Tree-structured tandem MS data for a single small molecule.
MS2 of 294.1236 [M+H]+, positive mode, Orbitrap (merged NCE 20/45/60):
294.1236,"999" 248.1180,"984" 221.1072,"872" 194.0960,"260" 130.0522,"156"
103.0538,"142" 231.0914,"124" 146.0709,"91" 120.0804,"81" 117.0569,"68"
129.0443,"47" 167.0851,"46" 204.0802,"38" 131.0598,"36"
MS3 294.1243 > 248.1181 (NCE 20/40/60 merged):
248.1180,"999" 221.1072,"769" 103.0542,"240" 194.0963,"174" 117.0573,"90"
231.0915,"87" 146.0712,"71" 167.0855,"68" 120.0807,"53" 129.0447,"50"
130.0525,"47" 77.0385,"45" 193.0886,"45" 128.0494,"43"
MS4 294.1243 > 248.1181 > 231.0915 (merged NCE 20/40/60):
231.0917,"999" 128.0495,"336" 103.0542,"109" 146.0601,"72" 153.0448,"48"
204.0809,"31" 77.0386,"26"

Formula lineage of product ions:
C17H16N3O2+ -(CH2O2)-> C16H14N3+ -(H3N)-> C16H11N2+
1. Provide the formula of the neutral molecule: C17H15N3O2
2. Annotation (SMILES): c1cccc2ncnc(NC(Cc3ccccc3)C(=O)O)c12
